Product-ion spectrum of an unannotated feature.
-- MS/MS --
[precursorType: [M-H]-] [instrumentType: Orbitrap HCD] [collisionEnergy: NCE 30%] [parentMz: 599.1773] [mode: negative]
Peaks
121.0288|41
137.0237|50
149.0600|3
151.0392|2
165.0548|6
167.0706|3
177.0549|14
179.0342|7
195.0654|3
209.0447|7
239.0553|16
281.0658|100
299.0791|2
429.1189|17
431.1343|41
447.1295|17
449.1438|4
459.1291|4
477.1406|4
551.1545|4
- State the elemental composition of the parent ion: C30H31O13-
- What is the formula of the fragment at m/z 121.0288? C7H5O2-
- What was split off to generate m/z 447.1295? C8H8O3
- Which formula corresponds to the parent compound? C30H32O13
- NP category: Terpenoids / Monoterpenoids / Pinane monoterpenoids
- Report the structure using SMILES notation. CC12CC3(O)OC(O1)C1(COC(=O)c4ccccc4)C3CC21OC1OC(COC(=O)c2ccc(O)cc2)C(O)C(O)C1O
- Which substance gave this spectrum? mudanpioside C
